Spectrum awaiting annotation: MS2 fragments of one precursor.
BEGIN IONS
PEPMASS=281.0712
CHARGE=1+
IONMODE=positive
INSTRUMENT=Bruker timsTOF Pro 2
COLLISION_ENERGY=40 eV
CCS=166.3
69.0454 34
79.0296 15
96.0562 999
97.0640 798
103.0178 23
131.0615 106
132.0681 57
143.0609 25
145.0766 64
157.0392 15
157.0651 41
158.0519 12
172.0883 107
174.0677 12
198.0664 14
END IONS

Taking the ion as [M+H]+, the neutral mass is 281.0712 - 1.0073 = 280.0639 Da.
Formula: C11H12N4O3S, +3.3 ppm, RDBE 8 (one of 43 candidates at 10 ppm).
Proposed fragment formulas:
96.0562 C4H6N3+, loss of C7H7NO3S
69.0454 C3H5N2+, loss of C8H8N2O3S
Hit: 4-[(1-methyl-1H-pyrazol-3-yl)sulfamoyl]benzamide, C11H12N4O3S, Cn1ccc(NS(=O)(=O)c2ccc(C(N)=O)cc2)n1
